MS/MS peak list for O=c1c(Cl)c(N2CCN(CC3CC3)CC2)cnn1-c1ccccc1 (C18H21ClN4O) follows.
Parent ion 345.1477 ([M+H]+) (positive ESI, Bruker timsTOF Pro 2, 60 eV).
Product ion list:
peak 77.039 100
peak 92.050 51
peak 107.061 18
peak 127.990 16
peak 142.006 22
peak 143.061 23
peak 157.077 25
peak 170.073 21
peak 205.018 20
peak 207.032 22
peak 234.044 60
peak 248.058 32
Ion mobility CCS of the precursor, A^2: 191.4
